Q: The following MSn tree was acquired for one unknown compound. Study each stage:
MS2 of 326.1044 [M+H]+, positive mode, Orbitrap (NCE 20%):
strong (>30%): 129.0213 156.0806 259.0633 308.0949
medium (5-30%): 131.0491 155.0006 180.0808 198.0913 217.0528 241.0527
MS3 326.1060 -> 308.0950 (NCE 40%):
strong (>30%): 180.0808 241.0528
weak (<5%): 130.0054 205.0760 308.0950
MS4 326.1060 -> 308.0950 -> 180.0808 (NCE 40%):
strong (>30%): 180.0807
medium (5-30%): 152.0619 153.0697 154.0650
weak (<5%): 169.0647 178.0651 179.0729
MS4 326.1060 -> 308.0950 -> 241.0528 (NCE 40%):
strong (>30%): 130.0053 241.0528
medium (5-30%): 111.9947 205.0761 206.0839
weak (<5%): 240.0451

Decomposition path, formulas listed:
C18H17ClN3O+ -(H2O)-> C18H15ClN3+ -(C5H5ClN2)-> C13H10N+
C18H17ClN3O+ -(H2O)-> C18H15ClN3+ -(C4H5N)-> C14H10ClN2+
Write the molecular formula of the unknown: C18H16ClN3O
What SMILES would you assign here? O=C(CC(c1ccccc1)n1cccc1)Nc1ccc(Cl)cn1
